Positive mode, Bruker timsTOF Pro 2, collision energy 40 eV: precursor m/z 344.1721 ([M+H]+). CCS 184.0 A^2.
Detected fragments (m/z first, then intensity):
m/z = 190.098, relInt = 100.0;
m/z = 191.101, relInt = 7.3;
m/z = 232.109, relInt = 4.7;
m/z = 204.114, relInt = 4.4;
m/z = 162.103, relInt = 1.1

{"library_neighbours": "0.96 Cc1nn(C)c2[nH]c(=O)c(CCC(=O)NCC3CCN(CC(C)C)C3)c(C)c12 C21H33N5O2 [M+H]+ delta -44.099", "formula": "C17H21N5O3", "smiles": "Cc1cc(CNC(=O)CCc2c(C)c3c(C)nn(C)c3[nH]c2=O)no1"}
